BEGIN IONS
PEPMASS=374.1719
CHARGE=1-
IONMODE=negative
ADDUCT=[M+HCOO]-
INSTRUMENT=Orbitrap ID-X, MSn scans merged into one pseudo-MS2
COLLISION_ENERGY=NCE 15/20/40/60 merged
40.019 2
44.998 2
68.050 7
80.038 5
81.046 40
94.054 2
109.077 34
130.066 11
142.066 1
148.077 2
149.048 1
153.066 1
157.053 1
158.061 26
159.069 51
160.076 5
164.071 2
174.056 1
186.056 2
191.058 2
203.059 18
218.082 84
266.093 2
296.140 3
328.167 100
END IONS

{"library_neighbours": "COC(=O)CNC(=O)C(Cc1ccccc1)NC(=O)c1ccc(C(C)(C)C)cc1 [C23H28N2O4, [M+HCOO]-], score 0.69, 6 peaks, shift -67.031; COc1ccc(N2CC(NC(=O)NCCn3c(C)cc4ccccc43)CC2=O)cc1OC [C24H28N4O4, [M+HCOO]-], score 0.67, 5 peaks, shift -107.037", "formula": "C18H23N3O3", "precursor_ion": "C19H24N3O5-", "fragments": "328.167 C18H22N3O3-, 218.082 C12H12NO3-, 159.069 C10H9NO-, 109.077 C6H9N2-, 81.046 C4H5N2-", "smiles": "CCn1cc(C2C(C(=O)OC)=C(C)NC3=C2C(=O)CCC3)c(C)n1", "name": "methyl 4-(1-ethyl-3-methyl-1H-pyrazol-4-yl)-2-methyl-5-oxo-1,4,5,6,7,8-hexahydro-3-quinolinecarboxylate"}
